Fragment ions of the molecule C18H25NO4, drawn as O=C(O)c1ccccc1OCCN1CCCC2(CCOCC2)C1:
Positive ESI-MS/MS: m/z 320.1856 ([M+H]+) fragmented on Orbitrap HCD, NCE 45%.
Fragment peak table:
minor, 0-5% | 55.0540, 69.0696, 81.0696, 138.1276
intermediate, 5-30% | 58.0649, 67.0540, 72.0805, 79.0539, 93.0696, 95.0853, 123.0802
dominant, 30-100% | 182.1540
